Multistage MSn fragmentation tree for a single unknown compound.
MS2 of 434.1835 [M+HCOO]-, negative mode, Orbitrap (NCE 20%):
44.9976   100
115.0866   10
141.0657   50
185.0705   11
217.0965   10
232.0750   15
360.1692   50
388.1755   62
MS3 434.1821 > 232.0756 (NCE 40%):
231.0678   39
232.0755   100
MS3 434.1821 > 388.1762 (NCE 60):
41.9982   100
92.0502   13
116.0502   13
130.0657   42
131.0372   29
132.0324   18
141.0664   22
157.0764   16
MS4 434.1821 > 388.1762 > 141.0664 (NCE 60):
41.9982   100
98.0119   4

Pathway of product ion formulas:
C23H24N5O4- -(CH2O2)-> C22H22N5O2-
{"formula": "C22H23N5O2", "class": "Organoheterocyclic compounds > Benzo-1,2,3-triazines", "smiles": "CC(C)C(C(=O)NCCc1c[nH]c2ccccc12)n1nnc2ccccc2c1=O", "name": "EiM07-17983"}
